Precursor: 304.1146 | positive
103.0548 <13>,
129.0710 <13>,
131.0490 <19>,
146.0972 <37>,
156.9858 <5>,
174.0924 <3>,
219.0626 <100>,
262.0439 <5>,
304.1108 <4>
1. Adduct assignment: [M+H]+
2. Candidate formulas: C17H15F2NO2 (+0.8 ppm), C20H17NS (-2.8 ppm), C9H19F2N3O4S (+2.9 ppm), C14H16F3NO3 (-3.0 ppm), C7H19ClFN7OS (+9.5 ppm); 44 CHNOPSFCl formulas within 10 ppm
3. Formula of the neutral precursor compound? C17H15F2NO2
4. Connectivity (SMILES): O=C(NC1CC1)C(Oc1ccc(F)c(F)c1)c1ccccc1
5. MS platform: Bruker timsTOF Pro 2
6. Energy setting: 20 eV
7. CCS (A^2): 167.6
